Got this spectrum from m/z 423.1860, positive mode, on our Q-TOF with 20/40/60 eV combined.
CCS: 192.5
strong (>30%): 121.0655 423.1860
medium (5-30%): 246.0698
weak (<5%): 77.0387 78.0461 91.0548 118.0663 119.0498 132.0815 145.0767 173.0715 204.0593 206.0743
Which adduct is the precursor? [M+H]+. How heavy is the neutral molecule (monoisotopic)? 422.1776. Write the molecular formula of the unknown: C23H26N4O2S. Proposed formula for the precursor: C23H27N4O2S+. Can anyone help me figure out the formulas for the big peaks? 246.0698 C12H12N3OS+, 121.0655 C8H9O+, 77.0387 C6H5+. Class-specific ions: 121.0655 = methoxybenzyl, 91.0548 = benzyl/tropylium, 77.0387 = phenyl. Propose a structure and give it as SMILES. c1cc(OC)ccc1CN(C(=O)CSc1nnc(-c2cccc(C)c2)n1C)C1CC1.
